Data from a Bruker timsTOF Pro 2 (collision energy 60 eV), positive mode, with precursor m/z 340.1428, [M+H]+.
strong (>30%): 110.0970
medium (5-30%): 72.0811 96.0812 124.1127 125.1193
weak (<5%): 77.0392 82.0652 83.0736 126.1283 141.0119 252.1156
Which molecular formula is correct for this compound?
C16H22ClN3O3
Which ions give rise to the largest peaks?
252.1156 C14H19ClNO+, 141.0119 C7H6ClO+, 125.1193 C8H15N+, 124.1127 C8H14N+, 110.0970 C7H12N+, 96.0812 C6H10N+, 82.0652 C5H8N+, 72.0811 C4H10N+
Which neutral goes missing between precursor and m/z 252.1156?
C2H4N2O2
Putative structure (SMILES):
C1CCC(COc2ccccc2Cl)CN1C(C)C(=O)NC(N)=O
